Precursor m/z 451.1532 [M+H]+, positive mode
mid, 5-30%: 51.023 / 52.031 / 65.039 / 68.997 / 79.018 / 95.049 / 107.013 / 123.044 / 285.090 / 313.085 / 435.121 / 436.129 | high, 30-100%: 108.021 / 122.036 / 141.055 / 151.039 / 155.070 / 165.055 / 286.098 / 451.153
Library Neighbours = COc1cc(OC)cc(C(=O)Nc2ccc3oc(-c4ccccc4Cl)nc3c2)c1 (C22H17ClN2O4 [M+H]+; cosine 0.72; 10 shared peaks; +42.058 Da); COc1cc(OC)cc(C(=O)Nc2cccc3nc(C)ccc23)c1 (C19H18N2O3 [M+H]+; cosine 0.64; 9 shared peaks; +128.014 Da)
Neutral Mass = 450.1459
Formula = C24H23ClN4O3
Rdbe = 15
Smiles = COc1cc(OC)cc(C(=O)Nc2ccc(Cl)c(-c3nc4ccc(N(C)C)cc4[nH]3)c2)c1
Name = HhAntag
Instrument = Orbitrap ID-X, MSn scans merged into one pseudo-MS2
Collision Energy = NCE 20/40/60 merged
